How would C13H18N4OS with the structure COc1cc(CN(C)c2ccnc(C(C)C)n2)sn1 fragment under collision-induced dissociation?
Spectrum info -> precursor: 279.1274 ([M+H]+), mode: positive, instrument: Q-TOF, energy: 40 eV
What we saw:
81.045: 4 <C4H5N2+>
85.011: 11
95.061: 8
98.007: 3 <C4H4NS+>
107.061: 16 <C6H7N2+>
112.993: 9
121.076: 13 <C7H9N2+>
122.084: 52 <C7H10N2+>
128.017: 100 <C5H6NOS+>
136.087: 9 <C7H10N3+>
142.033: 3 <C6H8NOS+>
150.103: 34 <C8H12N3+>
152.118: 31 <C8H14N3+>
169.043: 3
190.134: 39
210.070: 5
249.080: 6 <C11H13N4OS+>
263.097: 12 <C12H15N4OS+>
264.104: 8 <C12H16N4OS+>
279.128: 32 <C13H19N4OS+>
CCS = 166.8
